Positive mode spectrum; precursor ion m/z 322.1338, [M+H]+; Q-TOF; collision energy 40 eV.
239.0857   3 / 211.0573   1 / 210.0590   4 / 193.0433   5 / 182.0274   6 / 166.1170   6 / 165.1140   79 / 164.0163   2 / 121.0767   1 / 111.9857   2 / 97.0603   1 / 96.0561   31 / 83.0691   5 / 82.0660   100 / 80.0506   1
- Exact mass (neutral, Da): 321.1259
- Possible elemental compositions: C14H19N5O2S (+1.8 ppm), C11H17F6N3O (-3.3 ppm), C8H21F2N5O4S (-5.3 ppm); 44 CHNOPSFCl formulas within 10 ppm
- Identify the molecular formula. C14H19N5O2S
- Assign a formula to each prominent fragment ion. 193.0433 C9H9N2OS+, 182.0274 C8H8NO2S+, 165.1140 C8H13N4+, 96.0561 C4H6N3+, 82.0660 C5H8N+
- Annotation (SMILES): CCOC(=O)c1csc(C2CCCN2Cc2ncnn2C)n1
